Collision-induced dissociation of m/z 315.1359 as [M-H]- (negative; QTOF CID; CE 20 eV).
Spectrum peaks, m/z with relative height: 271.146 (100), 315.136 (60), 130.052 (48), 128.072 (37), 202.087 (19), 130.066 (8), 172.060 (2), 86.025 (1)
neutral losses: CO2 (carbon dioxide) to 271.146
formula: C17H20N2O4
smiles: Cc1cccc2c(CCC(=O)N3CCOCC3C(=O)O)c[nH]c12
